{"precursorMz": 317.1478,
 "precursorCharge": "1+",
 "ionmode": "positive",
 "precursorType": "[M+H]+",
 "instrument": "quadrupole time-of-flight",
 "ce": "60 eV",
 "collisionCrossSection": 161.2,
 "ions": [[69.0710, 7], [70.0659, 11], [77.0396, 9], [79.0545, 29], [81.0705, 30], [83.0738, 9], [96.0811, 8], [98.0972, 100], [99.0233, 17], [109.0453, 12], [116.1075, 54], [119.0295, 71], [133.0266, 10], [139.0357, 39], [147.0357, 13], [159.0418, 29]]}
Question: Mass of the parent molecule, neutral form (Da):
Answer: 316.1399
Question: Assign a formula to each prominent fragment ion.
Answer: 139.0357 C8H5F2+, 119.0295 C8H4F+, 116.1075 C6H14NO+, 98.0972 C6H12N+, 81.0705 C6H9+
Question: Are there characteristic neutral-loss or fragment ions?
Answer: 109.0453 = fluorobenzyl
Question: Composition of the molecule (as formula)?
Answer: C15H19F3N2O2
Question: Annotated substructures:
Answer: alcohol; urea; benzene ring; piperidine; aryl fluoride
Question: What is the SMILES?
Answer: O=C(NCCc1cc(F)c(F)c(F)c1)N1CCCC(CO)C1
Question: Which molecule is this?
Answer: 3-(hydroxymethyl)-N-[2-(3,4,5-trifluorophenyl)ethyl]piperidine-1-carboxamide
